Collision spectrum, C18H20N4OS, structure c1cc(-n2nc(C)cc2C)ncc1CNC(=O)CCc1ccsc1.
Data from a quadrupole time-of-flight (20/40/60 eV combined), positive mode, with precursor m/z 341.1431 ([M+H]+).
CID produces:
{97.0110=5(C5H5S+) 118.0655=5 143.0736=11 145.0770=6(C9H9N2+) 158.0881=3 159.0926=10 169.0773=6(C11H9N2+) 174.1034=6(C10H12N3+) 186.1037=92(C11H12N3+) 201.1143=8(C11H13N4+) 341.1436=100(C18H21N4OS+)}
